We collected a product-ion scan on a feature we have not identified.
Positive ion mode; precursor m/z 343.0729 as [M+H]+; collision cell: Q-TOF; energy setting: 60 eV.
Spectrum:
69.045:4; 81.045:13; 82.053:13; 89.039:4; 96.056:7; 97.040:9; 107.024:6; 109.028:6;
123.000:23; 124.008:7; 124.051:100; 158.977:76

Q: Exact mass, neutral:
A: 342.0650
Q: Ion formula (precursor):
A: C14H17Cl2N4O2+
Q: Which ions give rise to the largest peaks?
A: 158.977 C7H5Cl2+, 124.051 C5H6N3O+, 124.008 C7H5Cl+, 123.000 C7H4Cl+, 97.040 C4H5N2O+, 96.056 C4H6N3+, 82.053 C4H6N2+, 81.045 C4H5N2+
Q: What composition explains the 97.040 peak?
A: C4H5N2O+
Q: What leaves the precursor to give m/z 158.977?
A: C7H12N4O2
Q: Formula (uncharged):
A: C14H16Cl2N4O2
Q: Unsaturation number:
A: 8
Q: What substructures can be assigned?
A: alcohol; urea; benzene ring; pyrazole; aryl chloride
Q: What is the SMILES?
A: Cn1cc(NC(=O)N(CCO)Cc2ccc(Cl)c(Cl)c2)cn1
